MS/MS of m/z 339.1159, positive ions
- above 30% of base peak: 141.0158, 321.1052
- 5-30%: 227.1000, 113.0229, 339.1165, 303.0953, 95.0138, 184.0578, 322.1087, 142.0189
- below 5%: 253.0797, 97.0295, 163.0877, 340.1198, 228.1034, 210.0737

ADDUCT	[M+H]+
CANDIDATE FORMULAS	C17H20FO4P (+0.9 ppm), C13H23ClF4OS (-2.4 ppm), C16H16F2N2O4 (+2.4 ppm), C10H18N4O9 (+3.7 ppm); 82 CHNOPSFCl formulas within 10 ppm
FORMULA	C16H16F2N2O4
FRAGMENTS	321.1052 C16H15F2N2O3+; 303.0953 C16H13F2N2O2+; 253.0797 C12H11F2N2O2+; 227.1000 C11H13F2N2O+; 184.0578 C9H8F2NO+; 141.0158 C7H3F2O+; 113.0229 C5H5O3+
NEUTRAL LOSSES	H2O (water) to 321.1052; H4O2 (two waters) to 303.0953
SMILES	O=C(c1c(F)cccc1F)N1CCN(C(=O)C2(C(=O)O)CC2)CC1
INSTRUMENT	Bruker timsTOF Pro 2
COLLISION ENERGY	stepped 20/40/60 eV
CCS	173.7
